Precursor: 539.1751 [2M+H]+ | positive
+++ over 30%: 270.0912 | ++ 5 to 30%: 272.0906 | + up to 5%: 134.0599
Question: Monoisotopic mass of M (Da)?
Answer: 269.0834
Question: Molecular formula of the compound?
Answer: C11H15N3O3S
Question: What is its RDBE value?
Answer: 6
Question: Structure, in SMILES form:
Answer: NC(=O)c1ccc(CN(C2CC2)S(N)(=O)=O)cc1
Question: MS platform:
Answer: Bruker timsTOF Pro 2
Question: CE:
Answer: 20 eV
Question: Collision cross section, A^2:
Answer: 211.7
